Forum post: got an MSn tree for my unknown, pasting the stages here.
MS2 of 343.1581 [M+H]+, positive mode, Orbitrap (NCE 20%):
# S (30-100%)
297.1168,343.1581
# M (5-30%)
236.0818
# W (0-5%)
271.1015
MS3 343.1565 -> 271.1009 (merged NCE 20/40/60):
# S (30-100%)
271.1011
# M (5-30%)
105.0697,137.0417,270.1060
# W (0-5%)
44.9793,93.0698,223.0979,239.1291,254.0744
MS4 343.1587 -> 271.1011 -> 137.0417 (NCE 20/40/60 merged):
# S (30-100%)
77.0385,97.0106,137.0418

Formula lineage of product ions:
C18H23N4OS+ -(C4H8O)-> C14H15N4S+
1. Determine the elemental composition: C18H22N4OS
2. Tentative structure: n1cc2c(C)nnc(SCCOCC)c2n1-c1ccc(C)c(C)c1
3. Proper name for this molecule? 1-(3,4-dimethylphenyl)-7-((2-ethoxyethyl)thio)-4-methyl-1H-pyrazolo[3,4-d]pyridazine
